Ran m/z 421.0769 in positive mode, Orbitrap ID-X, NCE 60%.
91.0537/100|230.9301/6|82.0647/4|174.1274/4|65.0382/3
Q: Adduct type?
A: [M+H]+
Q: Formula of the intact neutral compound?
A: C19H21IN2O
Q: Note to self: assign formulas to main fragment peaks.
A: 230.9301 C7H4IO+, 174.1274 C12H16N+, 91.0537 C7H7+, 82.0647 C5H8N+, 65.0382 C5H5+
Q: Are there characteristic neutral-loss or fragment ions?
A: 91.0537 = benzyl/tropylium
Q: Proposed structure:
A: O=C(NC1CCN(Cc2ccccc2)CC1)c1ccc(I)cc1
Q: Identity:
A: 4-IBP
